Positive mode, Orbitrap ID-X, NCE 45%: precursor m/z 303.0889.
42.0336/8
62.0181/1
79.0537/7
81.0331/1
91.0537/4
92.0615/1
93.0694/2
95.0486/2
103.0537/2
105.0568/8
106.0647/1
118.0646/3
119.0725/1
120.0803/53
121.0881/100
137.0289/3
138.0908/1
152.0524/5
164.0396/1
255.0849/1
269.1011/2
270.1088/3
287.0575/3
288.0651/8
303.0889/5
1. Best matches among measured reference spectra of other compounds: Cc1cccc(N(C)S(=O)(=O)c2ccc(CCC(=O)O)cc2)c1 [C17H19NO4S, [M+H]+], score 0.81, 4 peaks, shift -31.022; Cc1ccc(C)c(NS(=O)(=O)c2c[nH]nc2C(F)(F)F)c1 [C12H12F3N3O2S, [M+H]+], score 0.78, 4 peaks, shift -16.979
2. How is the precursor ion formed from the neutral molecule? [M+H]+
3. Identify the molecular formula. C12H13F3N4S
4. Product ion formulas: 288.0651 C11H11F3N4S+, 120.0803 C8H10N+, 91.0537 C7H7+, 79.0537 C6H7+, 42.0336 C2H4N+
5. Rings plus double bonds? 7
6. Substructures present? aniline nitrogen; benzene ring; trifluoromethyl
7. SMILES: CN(C)c1cccc(-n2c(C(F)(F)F)nn(C)c2=S)c1
